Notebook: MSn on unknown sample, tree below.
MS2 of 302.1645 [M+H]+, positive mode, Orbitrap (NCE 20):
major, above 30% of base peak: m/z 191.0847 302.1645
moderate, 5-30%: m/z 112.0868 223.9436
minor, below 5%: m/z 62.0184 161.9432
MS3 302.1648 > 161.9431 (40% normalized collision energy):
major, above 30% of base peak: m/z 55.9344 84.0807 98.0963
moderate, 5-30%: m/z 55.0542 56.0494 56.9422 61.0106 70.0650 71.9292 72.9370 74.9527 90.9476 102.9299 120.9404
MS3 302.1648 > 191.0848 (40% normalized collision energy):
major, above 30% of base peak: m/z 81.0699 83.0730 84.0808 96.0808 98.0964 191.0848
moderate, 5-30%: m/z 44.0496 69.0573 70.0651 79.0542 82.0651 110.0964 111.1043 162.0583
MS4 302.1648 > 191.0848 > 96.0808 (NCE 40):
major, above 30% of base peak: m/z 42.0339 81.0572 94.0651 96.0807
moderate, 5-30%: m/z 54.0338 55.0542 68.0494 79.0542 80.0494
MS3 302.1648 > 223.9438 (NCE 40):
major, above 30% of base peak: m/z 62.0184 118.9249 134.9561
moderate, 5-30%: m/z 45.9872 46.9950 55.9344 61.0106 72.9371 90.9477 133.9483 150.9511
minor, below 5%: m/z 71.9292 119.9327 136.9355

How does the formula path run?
C12H24N5O2S+ -(C5H9N3)-> C7H15N2O2S+ -(CH5NO2S)-> C6H10N+
Formula: C12H23N5O2S
Smiles: CCn1c(C)nnc1CN1CCCCC1CS(N)(=O)=O
